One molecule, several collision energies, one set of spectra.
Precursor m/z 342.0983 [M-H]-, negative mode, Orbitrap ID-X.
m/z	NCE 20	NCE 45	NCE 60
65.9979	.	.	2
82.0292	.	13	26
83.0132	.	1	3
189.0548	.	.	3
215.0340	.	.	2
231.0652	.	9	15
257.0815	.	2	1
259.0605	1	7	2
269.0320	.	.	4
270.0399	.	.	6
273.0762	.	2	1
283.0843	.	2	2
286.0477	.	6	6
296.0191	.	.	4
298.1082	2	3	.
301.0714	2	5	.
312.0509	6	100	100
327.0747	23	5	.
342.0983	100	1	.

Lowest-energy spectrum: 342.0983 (C18H16NO6-) on top. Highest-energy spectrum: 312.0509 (C16H10NO6-) on top.
{"formula": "C18H17NO6", "class": "Benzene and substituted derivatives", "smiles": "CC(=O)c1c(O)c(C)c(O)c2c1OC1=CC(=O)C(=C(C)N)C(=O)C12C", "name": "Usenamine A", "reported_from": "Dolichousnea longissima"}
